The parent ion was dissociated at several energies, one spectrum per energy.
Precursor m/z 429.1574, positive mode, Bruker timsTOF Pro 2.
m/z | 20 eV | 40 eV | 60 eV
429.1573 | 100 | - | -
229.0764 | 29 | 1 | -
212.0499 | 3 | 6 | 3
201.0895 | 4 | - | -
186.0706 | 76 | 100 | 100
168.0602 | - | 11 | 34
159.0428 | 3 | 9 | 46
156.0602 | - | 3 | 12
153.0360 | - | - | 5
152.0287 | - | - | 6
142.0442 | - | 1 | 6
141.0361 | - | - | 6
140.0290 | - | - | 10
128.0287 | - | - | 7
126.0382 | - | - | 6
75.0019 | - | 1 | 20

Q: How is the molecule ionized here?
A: [M+H]+
Q: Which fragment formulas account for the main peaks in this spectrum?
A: 159.0428 C8H6F3+
Q: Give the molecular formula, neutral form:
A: C19H23F3N4O2S
Q: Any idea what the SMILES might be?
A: C1COCCC1c1nnc(NC(=O)NC(CCC)c2cccc(C(F)(F)F)c2)s1
Q: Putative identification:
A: 3-[5-(oxan-4-yl)-1,3,4-thiadiazol-2-yl]-1-{1-[3-(trifluoromethyl)phenyl]butyl}urea
